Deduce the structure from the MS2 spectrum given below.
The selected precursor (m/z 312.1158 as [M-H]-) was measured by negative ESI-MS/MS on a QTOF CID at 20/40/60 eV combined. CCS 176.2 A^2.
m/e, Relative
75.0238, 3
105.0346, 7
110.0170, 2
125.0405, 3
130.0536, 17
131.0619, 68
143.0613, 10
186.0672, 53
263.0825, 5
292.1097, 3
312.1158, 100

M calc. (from [M-H]-): 312.1158 + 1.0073 = 313.1231 Da
Formula: C17H16FN3O2, +1.3 ppm, RDBE 11 (one of 35 candidates at 10 ppm).
So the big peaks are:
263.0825 C16H11N2O2-, loss of CH4FN
186.0672 C10H8N3O-, loss of C7H7FO
143.0613 C9H7N2-, loss of C8H8FNO2
131.0619 C8H7N2-, loss of C9H8FNO2
130.0536 C8H6N2-, loss of C9H9FNO2
125.0405 C7H6FO-, loss of C10H9N3O
105.0346 C7H5O-, loss of C10H10FN3O
75.0238 C6H3-, loss of C11H12FN3O2
Structural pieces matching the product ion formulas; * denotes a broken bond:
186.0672 *C(=O)NCCc1nc2ccccc2[nH]1
143.0613 *CCc1nc2ccccc2[nH]1
131.0619 *Cc1nc2ccccc2[nH]1
130.0536 *Cc1nc2ccccc2[nH]1
Hit: N-[2-(1H-1,3-benzodiazol-2-yl)ethyl]-2-fluoro-4-methoxybenzamide, C17H16FN3O2, C(CNC(=O)c1ccc(OC)cc1F)c1nc2ccccc2[nH]1
